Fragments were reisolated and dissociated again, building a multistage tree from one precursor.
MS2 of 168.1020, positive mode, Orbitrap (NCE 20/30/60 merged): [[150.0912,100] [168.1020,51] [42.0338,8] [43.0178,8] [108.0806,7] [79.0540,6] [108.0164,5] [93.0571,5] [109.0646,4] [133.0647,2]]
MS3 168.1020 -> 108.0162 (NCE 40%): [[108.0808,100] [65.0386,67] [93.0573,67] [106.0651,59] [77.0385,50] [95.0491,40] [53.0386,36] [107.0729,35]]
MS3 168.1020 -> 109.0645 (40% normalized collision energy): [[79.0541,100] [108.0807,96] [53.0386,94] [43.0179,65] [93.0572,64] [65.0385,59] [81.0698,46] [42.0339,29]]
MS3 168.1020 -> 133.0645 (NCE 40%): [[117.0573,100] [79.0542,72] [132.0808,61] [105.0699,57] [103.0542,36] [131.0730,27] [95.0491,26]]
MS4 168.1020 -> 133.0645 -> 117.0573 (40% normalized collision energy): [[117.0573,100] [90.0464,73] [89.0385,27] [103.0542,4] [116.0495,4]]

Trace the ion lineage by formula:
C9H14NO2+ -(C2H5NO)-> C7H9O+
C9H14NO2+ -(H5NO)-> C9H9O+
ADDUCT	[M+H]+
FORMULA	C9H13NO2
CLASS	Organoheterocyclic compounds > Pyridines and derivatives > Hydropyridines
SMILES	CC(=O)C1=C(C)NC(C)CC1=O
